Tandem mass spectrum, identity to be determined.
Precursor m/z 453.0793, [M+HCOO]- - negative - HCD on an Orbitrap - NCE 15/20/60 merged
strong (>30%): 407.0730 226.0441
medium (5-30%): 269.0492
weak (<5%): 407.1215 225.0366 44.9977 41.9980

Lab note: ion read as [M+HCOO]-, so M = 453.0793 - 44.9982 = 408.0811 Da.
formula_candidates=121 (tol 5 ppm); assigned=C21H17ClN4OS; error=-0.2 ppm; rdbe=15
Product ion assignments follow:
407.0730 C21H16ClN4OS-, loss of formic acid from the adduct (CH2O2)
226.0441 C12H8N3S-, loss of C10H10ClNO3
Substructure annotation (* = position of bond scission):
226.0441 *c1sc2nc(-c3ccncc3)ccc2c1N
The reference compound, Nc1c(C(=O)NCCc2ccc(Cl)cc2)sc2nc(-c3ccncc3)ccc12, has the formula C21H17ClN4OS.
